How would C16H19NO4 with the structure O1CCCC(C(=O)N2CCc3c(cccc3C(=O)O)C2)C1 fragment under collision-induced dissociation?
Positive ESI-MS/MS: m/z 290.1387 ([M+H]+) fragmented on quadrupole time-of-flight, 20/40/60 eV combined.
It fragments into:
dominant, above 30% of base peak	290.139 [C16H20NO4+] 178.087 [C10H12NO2+] 117.071 [C9H9+]
intermediate, 5-30%	115.055 [C9H7+] 160.076 [C10H10NO+] 91.055 [C7H7+] 85.065 [C5H9O+] 190.087 [C11H12NO2+]
